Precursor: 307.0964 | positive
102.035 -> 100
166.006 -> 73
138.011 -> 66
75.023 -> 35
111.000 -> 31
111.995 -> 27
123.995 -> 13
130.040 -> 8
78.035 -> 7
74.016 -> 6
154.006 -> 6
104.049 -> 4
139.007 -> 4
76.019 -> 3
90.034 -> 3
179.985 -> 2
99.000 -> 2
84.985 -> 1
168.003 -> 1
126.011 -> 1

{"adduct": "[M+H]+", "formula": "C14H15ClN4O2", "groups": "amide; aniline nitrogen; benzene ring; aryl chloride", "smiles": "Cc1noc(CNc2ccc(C(=O)NC3CC3)c(Cl)c2)n1", "instrument": "Bruker timsTOF Pro 2", "collision_energy": "60 eV"}
